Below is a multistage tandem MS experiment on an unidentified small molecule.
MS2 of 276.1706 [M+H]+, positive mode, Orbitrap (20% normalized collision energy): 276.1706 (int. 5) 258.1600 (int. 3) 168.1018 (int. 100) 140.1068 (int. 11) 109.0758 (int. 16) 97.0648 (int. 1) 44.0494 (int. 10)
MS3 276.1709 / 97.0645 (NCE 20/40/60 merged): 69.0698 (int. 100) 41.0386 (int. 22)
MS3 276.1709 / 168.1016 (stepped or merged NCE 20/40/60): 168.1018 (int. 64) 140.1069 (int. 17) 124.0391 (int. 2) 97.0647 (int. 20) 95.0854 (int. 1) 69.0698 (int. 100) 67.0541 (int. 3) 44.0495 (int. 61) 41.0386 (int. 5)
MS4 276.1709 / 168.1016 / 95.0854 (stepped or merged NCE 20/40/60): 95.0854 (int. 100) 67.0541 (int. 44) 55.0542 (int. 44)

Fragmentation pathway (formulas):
C15H22N3O2+, minus C9H13N3O gives C6H9O+
C15H22N3O2+, minus C6H8N2 gives C9H14NO2+
{"formula": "C15H21N3O2", "smiles": "Cc1ccnc(NC(=O)CN(C)C(=O)C2CCCC2)c1"}
